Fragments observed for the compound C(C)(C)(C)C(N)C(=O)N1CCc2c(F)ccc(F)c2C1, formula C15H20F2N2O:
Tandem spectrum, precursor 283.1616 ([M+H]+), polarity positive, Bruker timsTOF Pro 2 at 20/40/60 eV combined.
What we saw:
strong (>30%): 86.098 [C5H12N+] 170.079 [C9H10F2N+]
medium (5-30%): 283.163 [C15H21F2N2O+]
weak (<5%): 69.071 [C5H9+] 135.049
